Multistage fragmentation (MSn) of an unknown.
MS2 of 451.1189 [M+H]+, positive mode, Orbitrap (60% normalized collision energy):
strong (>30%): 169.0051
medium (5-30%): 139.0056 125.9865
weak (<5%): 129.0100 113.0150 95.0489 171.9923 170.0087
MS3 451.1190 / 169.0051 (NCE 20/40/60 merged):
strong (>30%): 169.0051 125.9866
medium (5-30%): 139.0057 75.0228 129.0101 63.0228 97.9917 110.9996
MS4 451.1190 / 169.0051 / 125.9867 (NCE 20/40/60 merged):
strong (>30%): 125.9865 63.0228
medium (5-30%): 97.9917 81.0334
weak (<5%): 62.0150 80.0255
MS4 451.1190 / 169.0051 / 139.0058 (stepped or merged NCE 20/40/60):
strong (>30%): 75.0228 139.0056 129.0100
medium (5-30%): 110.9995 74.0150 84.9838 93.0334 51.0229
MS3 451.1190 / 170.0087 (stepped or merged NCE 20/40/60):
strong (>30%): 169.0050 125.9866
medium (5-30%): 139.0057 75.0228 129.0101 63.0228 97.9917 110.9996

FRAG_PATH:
C22H25Cl2N2O4+, minus C14H19ClN2O2 gives C8H6ClO2+, minus C2H3O gives C6H3ClO+
1. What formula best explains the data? C22H24Cl2N2O4
2. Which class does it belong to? Benzenoids > Benzene and substituted derivatives > Benzoic acids and derivatives
3. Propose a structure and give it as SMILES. COc1ccc(Cl)cc1C(=O)N1CC(C)N(C(=O)c2cc(Cl)ccc2OC)CC1C
4. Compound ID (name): (2,5-dimethylpiperazine-1,4-diyl)bis[(5-chloro-2-methoxyphenyl)methanone]
